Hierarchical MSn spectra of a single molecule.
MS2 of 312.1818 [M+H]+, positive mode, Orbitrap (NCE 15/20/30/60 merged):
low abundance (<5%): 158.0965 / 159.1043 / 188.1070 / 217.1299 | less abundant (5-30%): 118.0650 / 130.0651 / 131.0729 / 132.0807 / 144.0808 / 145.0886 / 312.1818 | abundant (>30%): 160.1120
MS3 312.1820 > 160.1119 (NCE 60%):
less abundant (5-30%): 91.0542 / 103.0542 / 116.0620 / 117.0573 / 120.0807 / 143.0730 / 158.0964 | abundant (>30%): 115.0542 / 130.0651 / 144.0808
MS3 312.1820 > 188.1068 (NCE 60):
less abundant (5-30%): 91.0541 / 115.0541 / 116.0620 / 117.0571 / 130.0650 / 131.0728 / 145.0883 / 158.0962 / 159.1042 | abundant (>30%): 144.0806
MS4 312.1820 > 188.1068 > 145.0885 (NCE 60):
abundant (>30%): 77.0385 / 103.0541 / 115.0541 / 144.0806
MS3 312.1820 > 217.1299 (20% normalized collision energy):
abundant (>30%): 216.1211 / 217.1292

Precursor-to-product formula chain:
C17H22N5O+ -(C6H8N4O)-> C11H14N+
C17H22N5O+ -(C5H8N4)-> C12H14NO+ -(C2H3O)-> C10H11N+
1. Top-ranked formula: C17H21N5O
2. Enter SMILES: CN(C)c1ccc(C2(C(=O)N3CC(n4cncn4)C3)CC2)cc1
